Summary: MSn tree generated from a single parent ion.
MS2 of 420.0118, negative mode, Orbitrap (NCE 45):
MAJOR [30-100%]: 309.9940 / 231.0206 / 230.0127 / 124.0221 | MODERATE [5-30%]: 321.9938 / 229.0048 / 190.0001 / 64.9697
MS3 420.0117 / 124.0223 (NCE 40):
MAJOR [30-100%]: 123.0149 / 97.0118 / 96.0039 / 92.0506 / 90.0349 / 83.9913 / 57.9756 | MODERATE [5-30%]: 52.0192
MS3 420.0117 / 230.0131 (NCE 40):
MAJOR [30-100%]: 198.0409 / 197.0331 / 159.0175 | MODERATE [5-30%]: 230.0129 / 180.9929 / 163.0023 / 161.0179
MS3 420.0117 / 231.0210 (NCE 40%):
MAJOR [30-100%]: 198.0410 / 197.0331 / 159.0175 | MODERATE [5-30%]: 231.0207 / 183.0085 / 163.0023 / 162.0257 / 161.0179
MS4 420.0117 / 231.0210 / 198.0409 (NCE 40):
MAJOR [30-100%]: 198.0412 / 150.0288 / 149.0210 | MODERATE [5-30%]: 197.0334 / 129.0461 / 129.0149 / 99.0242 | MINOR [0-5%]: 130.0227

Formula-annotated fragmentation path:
C15H13F3N3O2S3-, minus C9H7F3N2O2S2 gives C6H6NS-
C15H13F3N3O2S3-, minus C6H7NO2S2 gives C9H6F3N2S-, minus HS gives C9H5F3N2-
adduct	[M-H]-
formula	C15H14F3N3O2S3
smiles	Cc1sc(-c2cc(C(F)(F)F)[nH]n2)cc1S(=O)(=O)NCCc1cccs1
name	2-METHYL-N-[2-(THIOPHEN-2-YL)ETHYL]-5-[5-(TRIFLUOROMETHYL)-1H-PYRAZOL-3-YL]THIOPHENE-3-SULFONAMIDE
